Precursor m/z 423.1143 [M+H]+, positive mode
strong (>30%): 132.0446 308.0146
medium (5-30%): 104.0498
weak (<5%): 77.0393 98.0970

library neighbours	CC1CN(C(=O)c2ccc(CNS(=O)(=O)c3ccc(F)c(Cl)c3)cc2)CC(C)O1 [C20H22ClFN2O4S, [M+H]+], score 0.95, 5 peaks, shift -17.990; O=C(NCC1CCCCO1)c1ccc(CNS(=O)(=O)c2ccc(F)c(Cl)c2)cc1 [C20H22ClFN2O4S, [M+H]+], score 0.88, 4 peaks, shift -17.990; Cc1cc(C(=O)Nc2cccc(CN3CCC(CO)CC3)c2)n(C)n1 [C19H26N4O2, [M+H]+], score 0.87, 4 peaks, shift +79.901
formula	C20H23ClN2O4S
precursor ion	C20H24ClN2O4S+
groups	amide; sulfonamide; benzene ring; morpholine; aryl chloride
smiles	CC1CN(C(=O)c2ccc(CNS(=O)(=O)c3cccc(Cl)c3)cc2)CC(C)O1
instrument	Bruker timsTOF Pro 2
collision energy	40 eV
ccs	197.2
